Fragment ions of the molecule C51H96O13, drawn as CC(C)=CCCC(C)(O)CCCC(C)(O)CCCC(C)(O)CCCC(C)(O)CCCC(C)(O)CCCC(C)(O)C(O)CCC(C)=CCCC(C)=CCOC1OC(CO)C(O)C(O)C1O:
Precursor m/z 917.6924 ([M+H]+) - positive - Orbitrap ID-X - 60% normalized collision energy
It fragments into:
'81.0696': 100 C6H9+
'95.0853': 75
'107.0853': 70 C8H11+
'93.0697': 63
'109.1009': 60 C8H13+
'105.0696': 55
'119.0852': 51
'67.0540': 44 C5H7+
'91.0540': 43
'121.1009': 42 C9H13+
'79.0540': 39
'133.1009': 29
